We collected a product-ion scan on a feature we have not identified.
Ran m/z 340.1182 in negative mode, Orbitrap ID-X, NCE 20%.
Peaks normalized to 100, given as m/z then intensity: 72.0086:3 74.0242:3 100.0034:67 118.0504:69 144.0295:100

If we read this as [M-H]-, the neutral should be 340.1182 + 1.0073 = 341.1255 Da.
Exam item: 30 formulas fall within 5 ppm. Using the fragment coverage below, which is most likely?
C13H20N5O4P +0.5 ppm, 100%
C11H23N3O7S -0.6 ppm, 100%
C9H17F2N7O5 -1.3 ppm, 100%
C14H19F4NO4 +1.3 ppm, 100%
C19H19NO5 -2.5 ppm, 100%
Tied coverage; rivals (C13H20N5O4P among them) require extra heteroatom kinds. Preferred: C19H19NO5, -2.5 ppm, RDBE 11.
Fragment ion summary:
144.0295 C5H6NO4-, loss of C14H12O
118.0504 C4H8NO3-, loss of C15H10O2
100.0034 C3H2NO3-, loss of C16H16O2
74.0242 C2H4NO2-, loss of C17H14O3; glycinate
72.0086 C2H2NO2-, loss of C17H16O3
Conclusion: Fmoc-D-allo-Thr-OH, C19H19NO5, CC(O)C(NC(=O)OCC1c2ccccc2-c2ccccc21)C(=O)O.
